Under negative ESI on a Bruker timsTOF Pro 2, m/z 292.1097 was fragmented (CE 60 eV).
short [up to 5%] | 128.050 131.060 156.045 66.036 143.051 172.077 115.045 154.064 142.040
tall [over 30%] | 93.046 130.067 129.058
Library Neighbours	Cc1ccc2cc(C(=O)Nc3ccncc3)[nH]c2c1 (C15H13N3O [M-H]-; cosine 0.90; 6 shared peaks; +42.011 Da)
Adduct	[M-H]-
Neutral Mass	293.1164
Formula	C17H15N3O2
Precursor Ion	C17H14N3O2-
Rdbe	12
Smiles	Cc1ccccc1-c1noc(C)c1C(=O)Nc1ccncc1
Name	5-methyl-3-(2-methylphenyl)-N-(pyridin-4-yl)-1,2-oxazole-4-carboxamide
